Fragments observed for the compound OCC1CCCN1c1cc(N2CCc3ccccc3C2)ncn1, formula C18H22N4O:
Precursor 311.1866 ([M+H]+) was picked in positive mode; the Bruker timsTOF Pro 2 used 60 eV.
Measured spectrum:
115.055|60, 117.071|93, 123.068|75, 132.082|55, 135.068|87, 161.083|65, 189.115|100, 239.131|37
Collision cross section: 178.7
